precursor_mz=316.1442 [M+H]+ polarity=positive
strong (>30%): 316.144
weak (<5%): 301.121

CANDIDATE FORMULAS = C20H17N3O (-0.8 ppm), C12H19ClFN7 (-1.7 ppm), C9H22FN5O4S (-2.3 ppm), C11H23ClFN3O4 (+2.6 ppm), C10H26N3O4PS (-3.9 ppm); 19 CHNOPSFCl formulas within 5 ppm
FORMULA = C20H17N3O
GROUPS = methoxy, benzene ring, pyrazole, pyrimidine
SMILES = c1(-c2ccnc3c(-c4ccccc4)c(C)nn23)ccccc1OC
NAME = 7-(2-methoxyphenyl)-2-methyl-3-phenylpyrazolo[1,5-a]pyrimidine
INSTRUMENT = Orbitrap ID-X
COLLISION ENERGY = NCE 20
